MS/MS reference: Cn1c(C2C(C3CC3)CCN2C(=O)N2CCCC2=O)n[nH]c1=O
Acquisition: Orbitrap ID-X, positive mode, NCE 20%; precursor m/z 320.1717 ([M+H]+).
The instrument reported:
{"peaks": [[320.1717, 19], [235.1190, 100], [221.1285, 2], [192.1131, 38], [180.1131, 7], [141.0657, 15], [112.0505, 4], [86.0598, 3]]}
